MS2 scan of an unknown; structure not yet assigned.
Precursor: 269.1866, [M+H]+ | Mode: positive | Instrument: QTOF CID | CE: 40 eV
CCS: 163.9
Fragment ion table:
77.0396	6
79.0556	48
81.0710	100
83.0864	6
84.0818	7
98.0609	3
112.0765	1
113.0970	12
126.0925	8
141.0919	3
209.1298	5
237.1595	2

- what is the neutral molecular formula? C14H24N2O3
- Can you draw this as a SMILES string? COCCC1(C(=O)NC2CCCCNC2=O)CCC1
